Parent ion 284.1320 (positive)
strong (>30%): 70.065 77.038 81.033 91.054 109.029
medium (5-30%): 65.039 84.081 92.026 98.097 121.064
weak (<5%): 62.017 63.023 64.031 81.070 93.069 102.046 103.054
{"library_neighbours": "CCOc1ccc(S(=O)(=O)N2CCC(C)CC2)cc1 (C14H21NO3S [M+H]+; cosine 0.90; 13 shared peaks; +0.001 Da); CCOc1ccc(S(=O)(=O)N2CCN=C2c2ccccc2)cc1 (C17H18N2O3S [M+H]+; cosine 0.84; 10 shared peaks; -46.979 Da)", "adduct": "[M+H]+", "formula": "C14H21NO3S", "precursor_ion": "C14H22NO3S+", "fragments": "91.054 C7H7+; 77.038 C6H5+; 70.065 C4H8N+", "diagnostic_ions": "77.038 = phenyl", "smiles": "CCOc1ccc(S(=O)(=O)N2CCCCCC2)cc1", "name": "1-(4-ethoxybenzenesulfonyl)azepane", "instrument": "Bruker timsTOF Pro 2", "collision_energy": "60 eV", "ccs": "163.8"}
